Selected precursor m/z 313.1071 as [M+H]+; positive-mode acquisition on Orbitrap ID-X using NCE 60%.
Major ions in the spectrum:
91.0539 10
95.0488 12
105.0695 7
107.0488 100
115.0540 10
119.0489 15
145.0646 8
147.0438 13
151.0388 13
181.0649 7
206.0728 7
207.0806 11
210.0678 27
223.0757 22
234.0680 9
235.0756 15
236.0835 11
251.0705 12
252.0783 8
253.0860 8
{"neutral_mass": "312.0998", "precursor_ion": "C18H17O5+", "fragments": "235.0756 C16H11O2+; 223.0757 C15H11O2+; 107.0488 C7H7O+", "diagnostic_ions": "147.0438 = coumaroyl acylium; 107.0488 = hydroxybenzyl; 91.0539 = benzyl/tropylium", "formula": "C18H16O5", "rdbe": "11", "class": "Phenols / Methoxyphenols", "groups": "lactone; phenol; methoxy; benzene ring", "smiles": "COc1ccc(C2=CC(=O)OC2Cc2ccc(O)cc2)c(O)c1", "name": "Puerol B"}
